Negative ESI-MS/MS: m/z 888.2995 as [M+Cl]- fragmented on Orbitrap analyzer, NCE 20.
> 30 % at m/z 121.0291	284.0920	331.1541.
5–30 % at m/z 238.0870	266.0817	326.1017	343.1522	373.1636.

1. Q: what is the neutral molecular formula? C47H51NO14
2. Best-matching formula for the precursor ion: C47H51ClNO14-
3. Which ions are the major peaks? 284.0920 C16H14NO4-; 266.0817 C16H12NO3-; 238.0870 C15H12NO2-; 121.0291 C7H5O2-
4. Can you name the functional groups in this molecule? ester, amide, ketone, alcohol, benzene ring
5. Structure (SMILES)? CC(=O)OC1C(=O)C2(C)C(O)CC3OCC3(OC(C)=O)C2C(OC(=O)c2ccccc2)C2(O)CC(OC(=O)C(O)C(NC(=O)c3ccccc3)c3ccccc3)C(C)=C1C2(C)C
6. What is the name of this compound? 7-Epitaxol
7. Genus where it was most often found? Taxus
